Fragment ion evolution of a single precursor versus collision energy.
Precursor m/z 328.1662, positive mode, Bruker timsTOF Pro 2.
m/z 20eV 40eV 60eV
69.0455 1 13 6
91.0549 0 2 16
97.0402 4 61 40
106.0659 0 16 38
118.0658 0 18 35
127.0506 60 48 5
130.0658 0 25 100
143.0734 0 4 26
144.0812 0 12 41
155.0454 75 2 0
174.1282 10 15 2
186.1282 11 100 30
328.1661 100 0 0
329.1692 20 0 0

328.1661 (C18H22N3O3+) dominates at low energy and 130.0658 (C9H8N+) at high energy.
Precursor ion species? [M+H]+
Major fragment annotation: 186.1282 C13H16N+, 174.1282 C12H16N+, 155.0454 C6H7N2O3+, 144.0812 C10H10N+, 143.0734 C10H9N+, 130.0658 C9H8N+, 127.0506 C5H7N2O2+, 118.0658 C8H8N+
Neutral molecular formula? C18H21N3O3
Report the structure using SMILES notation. Cc1noc(COCC(=O)N2CC3(CCCC3)c3ccccc32)n1
